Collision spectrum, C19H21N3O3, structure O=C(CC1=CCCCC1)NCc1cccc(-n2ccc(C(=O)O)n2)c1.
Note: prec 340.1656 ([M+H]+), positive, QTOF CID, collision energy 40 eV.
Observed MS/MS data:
(67.0550 3) / (79.0550 4) / (81.0705 3) / (91.0548 3) / (93.0707 5) / (95.0863 27) / (130.0656 11) / (155.0607 6) / (156.0686 8) / (157.0760 7) / (183.0557 23) / (185.0713 100) / (200.0830 5) / (201.0663 81) / (226.0615 11) / (242.0930 4)
Ion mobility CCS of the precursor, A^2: 183.1
